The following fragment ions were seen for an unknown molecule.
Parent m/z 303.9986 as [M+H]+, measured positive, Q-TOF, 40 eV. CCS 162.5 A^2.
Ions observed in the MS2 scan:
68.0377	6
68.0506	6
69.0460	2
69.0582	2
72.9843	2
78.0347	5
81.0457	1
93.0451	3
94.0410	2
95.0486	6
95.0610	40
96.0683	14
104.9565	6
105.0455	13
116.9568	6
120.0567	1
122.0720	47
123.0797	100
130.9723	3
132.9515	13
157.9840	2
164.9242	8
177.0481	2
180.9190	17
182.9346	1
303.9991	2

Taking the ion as [M+H]+, the neutral mass is 303.9986 - 1.0073 = 302.9913 Da.
formula_candidates=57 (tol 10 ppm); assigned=C10H10ClN3O2S2; error=+3.4 ppm; rdbe=7
Fragment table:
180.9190 C4H2ClO2S2+, loss of C6H9N3
122.0720 C6H8N3+, loss of C4H3ClO2S2
105.0455 C6H5N2+, loss of C4H6ClNO2S2
96.0683 C5H8N2+, loss of C5H3ClNO2S2
95.0610 C5H7N2+, loss of C5H4ClNO2S2
Suggested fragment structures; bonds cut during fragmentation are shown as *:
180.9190 *S(=O)(=O)c1sccc1Cl
122.0720 *N1CCCc2n[nH]cc21
105.0455 *CCCc1n[nH]cc1*
96.0683 *CCc1n[nH]cc1*
Our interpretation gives 4-[(3-chlorothiophen-2-yl)sulfonyl]-2H,4H,5H,6H,7H-pyrazolo[4,3-b]pyridine (C10H10ClN3O2S2): O=S(=O)(c1sccc1Cl)N1CCCc2n[nH]cc21
